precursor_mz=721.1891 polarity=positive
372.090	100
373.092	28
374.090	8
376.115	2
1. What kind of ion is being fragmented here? [2M+Na]+
2. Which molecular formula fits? C18H15N5OS
3. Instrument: Bruker timsTOF Pro 2
4. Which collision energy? 20/40/60 eV combined
5. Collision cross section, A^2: 261.0
